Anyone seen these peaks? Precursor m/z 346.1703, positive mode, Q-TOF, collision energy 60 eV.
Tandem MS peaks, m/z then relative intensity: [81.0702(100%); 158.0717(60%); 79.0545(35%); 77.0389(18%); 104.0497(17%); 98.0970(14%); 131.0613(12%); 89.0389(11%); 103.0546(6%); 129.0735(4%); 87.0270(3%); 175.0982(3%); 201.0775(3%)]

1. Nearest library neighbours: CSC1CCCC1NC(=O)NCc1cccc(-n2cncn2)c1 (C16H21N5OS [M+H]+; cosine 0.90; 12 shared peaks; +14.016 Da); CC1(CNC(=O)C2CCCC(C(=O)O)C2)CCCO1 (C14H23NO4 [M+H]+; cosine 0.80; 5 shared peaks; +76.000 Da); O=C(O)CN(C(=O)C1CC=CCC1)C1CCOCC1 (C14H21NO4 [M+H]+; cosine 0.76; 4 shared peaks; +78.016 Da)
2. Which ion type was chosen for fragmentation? [M+H]+
3. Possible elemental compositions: C18H29Cl2NO (+1.2 ppm), C17H23N5OS (+2.0 ppm), C15H28N3O2PS (-2.8 ppm); 45 CHNOPSFCl formulas within 10 ppm
4. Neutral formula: C17H23N5OS
5. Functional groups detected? urea, thioether, benzene ring
6. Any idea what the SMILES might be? CSC1CCCCC1NC(=O)NCc1cccc(-n2cncn2)c1
